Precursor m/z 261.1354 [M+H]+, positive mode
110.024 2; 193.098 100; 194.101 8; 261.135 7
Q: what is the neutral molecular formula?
C13H16N4O2
Interpreted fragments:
193.098 C10H13N2O2+
Best-matching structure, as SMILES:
Cc1cc(C(=O)N2CCCC2Cn2cccn2)no1
Instrument:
Bruker timsTOF Pro 2
Collision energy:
20 eV
